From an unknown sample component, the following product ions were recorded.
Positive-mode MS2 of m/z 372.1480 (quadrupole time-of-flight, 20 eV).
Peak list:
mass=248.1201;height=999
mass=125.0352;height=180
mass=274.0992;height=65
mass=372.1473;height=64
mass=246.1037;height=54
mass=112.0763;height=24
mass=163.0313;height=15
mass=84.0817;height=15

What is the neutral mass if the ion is [M+H]+? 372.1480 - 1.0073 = 371.1407 Da.
Formula: C18H18FN5O3, +3.7 ppm, RDBE 12 (one of 76 candidates at 10 ppm).
Fragment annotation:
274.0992 C14H13FN3O2+, loss of C4H6N2O
248.1201 C13H15FN3O+, loss of C5H4N2O2
246.1037 C13H13FN3O+, loss of C5H6N2O2
Interpreted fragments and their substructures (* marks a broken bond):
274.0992 *C(=O)N1CCCC(c2nc(-c3cccc(F)c3)no2)C1
248.1201 *N1CCCC(c2nc(-c3cccc(F)c3)no2)C1
246.1037 *N1CCCC(c2nc(-c3cccc(F)c3)no2)C1
Verdict: 3-[3-(3-fluorophenyl)-1,2,4-oxadiazol-5-yl]-N-(5-methyl-1,2-oxazol-3-yl)piperidine-1-carboxamide, formula C18H18FN5O3, SMILES Cc1cc(NC(=O)N2CCCC(c3nc(-c4cccc(F)c4)no3)C2)no1.
